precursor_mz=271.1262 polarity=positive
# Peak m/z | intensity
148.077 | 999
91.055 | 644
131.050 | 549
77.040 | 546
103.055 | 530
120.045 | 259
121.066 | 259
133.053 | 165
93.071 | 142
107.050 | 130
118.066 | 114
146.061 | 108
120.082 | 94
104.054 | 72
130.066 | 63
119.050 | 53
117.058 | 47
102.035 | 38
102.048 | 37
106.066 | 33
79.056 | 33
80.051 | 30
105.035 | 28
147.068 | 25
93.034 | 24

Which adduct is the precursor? [M+H]+
Candidate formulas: C13H16F2N2O2 (+3.5 ppm), C10H23ClN2O2S (+7.6 ppm), C10H20F2N2O2S (-9.0 ppm); 22 CHNOPSFCl formulas within 10 ppm
Write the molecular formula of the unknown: C13H16F2N2O2
Give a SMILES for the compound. CC(F)(F)CNC(=O)C1NCCOc2ccccc21
MS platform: Bruker timsTOF Pro 2
Energy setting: 60 eV
CCS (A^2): 158.9
